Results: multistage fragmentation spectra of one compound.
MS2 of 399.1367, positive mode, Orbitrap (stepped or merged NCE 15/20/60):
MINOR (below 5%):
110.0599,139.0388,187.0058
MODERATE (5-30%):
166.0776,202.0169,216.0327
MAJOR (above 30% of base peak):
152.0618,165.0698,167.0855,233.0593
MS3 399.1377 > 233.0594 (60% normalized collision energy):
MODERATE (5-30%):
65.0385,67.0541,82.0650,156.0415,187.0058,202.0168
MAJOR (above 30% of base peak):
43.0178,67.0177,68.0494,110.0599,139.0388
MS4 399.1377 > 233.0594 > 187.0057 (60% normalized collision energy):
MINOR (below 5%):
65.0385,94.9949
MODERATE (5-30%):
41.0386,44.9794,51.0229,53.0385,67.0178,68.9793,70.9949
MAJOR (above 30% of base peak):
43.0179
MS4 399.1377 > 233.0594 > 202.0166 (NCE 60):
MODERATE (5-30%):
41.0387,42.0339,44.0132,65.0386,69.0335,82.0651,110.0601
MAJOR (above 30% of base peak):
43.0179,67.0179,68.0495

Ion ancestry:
C21H23N2O4S+ -(C13H10)-> C8H13N2O4S+ -(CH6N2)-> C7H7O4S+
C21H23N2O4S+ -(C13H10)-> C8H13N2O4S+ -(CH5N)-> C7H8NO4S+
1. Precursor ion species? [M+H]+
2. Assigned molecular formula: C21H22N2O4S
3. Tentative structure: C(c1ccccc1-c1ccccc1)N(C)C(=O)c1c(C)oc(C)c1S(N)(=O)=O
